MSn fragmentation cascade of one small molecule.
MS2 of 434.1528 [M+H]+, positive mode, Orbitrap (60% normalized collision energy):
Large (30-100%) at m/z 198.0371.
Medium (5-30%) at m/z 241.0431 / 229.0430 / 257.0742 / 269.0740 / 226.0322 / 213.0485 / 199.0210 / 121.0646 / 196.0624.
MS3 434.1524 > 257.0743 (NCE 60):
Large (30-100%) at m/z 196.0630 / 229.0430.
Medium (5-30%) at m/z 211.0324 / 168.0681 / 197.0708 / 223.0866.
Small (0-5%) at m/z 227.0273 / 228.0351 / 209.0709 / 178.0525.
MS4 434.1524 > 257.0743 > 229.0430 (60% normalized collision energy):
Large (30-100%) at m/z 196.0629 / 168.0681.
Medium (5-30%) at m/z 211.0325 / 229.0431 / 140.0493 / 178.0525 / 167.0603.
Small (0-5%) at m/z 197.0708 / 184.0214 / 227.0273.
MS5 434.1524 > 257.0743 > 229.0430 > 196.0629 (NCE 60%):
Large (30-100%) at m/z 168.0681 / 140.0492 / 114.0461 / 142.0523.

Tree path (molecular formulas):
C24H24N3O3S+ -(C10H11NO2)-> C14H13N2OS+ -(C2H4)-> C12H9N2OS+ -(HS)-> C12H8N2O+
{"formula": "C24H23N3O3S", "smiles": "CCN1C(=O)c2cccnc2Sc2cc(CNC(=O)COc3cccc(C)c3)ccc21", "name": "N-[(6-ETHYL-5-OXO-5,6-DIHYDROPYRIDO[2,3-B][1,5]BENZOTHIAZEPIN-9-YL)METHYL]-2-(3-METHYLPHENOXY)ACETAMIDE"}
